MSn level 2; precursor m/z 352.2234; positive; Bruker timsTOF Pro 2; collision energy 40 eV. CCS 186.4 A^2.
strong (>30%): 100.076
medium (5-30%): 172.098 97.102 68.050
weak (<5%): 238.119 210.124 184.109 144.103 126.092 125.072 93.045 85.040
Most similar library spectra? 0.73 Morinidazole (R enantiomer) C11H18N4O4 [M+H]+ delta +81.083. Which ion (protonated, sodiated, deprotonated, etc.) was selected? [M+H]+. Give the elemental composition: C18H29N3O4. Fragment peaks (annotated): 172.098 C8H14NO3+, 100.076 C5H10NO+, 68.050 C4H6N+. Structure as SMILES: COC1CC(c2nnc(C)o2)N(C(=O)C(C)OC2CCCC(C)C2)C1.
